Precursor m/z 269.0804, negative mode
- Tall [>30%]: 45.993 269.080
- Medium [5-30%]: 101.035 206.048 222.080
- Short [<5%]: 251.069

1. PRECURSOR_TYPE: [M-H]-
2. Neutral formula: C11H15ClN4O2
3. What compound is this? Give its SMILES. CCN(Cc1ccc(Cl)nc1)C(=C[N+](=O)[O-])NC
4. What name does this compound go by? Nitenpyram
5. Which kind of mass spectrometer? Orbitrap ID-X
6. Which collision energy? merged NCE 15/20/60
